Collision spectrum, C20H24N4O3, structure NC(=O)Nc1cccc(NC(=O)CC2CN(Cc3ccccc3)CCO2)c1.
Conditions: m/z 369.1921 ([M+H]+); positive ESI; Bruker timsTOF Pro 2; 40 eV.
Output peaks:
mz,intensity
86.061,2
91.055,65
135.056,3
147.055,2
147.092,3
157.076,3
158.061,4
173.071,12
175.088,9
176.108,8
201.067,100
218.093,79
